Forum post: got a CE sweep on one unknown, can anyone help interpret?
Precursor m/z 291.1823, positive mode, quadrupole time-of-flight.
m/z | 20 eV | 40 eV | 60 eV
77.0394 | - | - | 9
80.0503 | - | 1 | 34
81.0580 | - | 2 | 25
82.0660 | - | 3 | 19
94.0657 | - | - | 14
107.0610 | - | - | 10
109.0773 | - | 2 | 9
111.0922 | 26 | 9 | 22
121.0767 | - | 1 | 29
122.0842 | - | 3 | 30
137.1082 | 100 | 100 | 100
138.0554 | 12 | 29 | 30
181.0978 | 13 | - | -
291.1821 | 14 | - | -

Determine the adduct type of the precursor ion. [M+H]+. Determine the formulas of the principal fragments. 181.0978 C9H13N2O2+, 138.0554 C7H8NO2+, 137.1082 C8H13N2+, 122.0842 C7H10N2+, 121.0767 C7H9N2+, 111.0922 C6H11N2+, 107.0610 C6H7N2+, 94.0657 C6H8N+. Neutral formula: C15H22N4O2. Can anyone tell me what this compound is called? 5-(propan-2-yl)-N-[1-(1,3,5-trimethyl-1H-pyrazol-4-yl)ethyl]-1,3-oxazole-4-carboxamide. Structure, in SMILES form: Cc1nn(C)c(C)c1C(C)NC(=O)c1ncoc1C(C)C.
